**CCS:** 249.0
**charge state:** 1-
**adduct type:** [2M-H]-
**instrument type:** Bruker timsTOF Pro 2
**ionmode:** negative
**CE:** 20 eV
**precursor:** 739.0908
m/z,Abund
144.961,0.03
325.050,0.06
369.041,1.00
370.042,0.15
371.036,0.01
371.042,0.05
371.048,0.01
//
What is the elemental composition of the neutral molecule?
C16H16Cl2N2O4
Functional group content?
carboxylic acid, amide, benzene ring, piperazine, aryl chloride
Compound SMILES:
O=C(c1cccc(Cl)c1Cl)N1CCN(C(=O)C2(C(=O)O)CC2)CC1
Which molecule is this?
1-[4-(2,3-dichlorobenzoyl)piperazine-1-carbonyl]cyclopropane-1-carboxylic acid
